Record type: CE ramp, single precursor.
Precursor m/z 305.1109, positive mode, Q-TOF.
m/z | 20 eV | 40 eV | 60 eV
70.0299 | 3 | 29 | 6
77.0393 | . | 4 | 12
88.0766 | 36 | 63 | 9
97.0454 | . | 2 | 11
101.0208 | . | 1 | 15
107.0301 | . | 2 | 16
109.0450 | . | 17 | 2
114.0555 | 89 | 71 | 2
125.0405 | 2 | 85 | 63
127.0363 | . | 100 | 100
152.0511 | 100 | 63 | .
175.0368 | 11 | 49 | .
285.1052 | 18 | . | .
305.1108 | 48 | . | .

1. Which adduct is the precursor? [M+H]+
2. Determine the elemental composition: C13H15F3N2O3
3. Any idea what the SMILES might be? O=C(NCc1c(F)cccc1OC(F)F)N1CCOCC1
